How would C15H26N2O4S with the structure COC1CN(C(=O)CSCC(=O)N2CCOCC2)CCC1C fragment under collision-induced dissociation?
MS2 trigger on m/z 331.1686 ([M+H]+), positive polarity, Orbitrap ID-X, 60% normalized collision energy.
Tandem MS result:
56.0492 5 C3H6N+
61.0103 8 C2H5S+
69.0695 4 C5H9+
81.0695 3 C6H9+
86.0597 28 C4H8NO+
88.0753 6 C4H10NO+
96.0804 27 C6H10N+
98.0961 21 C6H12N+
99.0801 21 C6H11O+
100.0753 100 C5H10NO+
110.0961 4 C7H12N+
128.1067 22 C7H14NO+
142.0683 7 C7H12NS+
142.1224 98 C8H16NO+
174.0584 19 C7H12NO2S+
216.1056 9 C10H18NO2S+
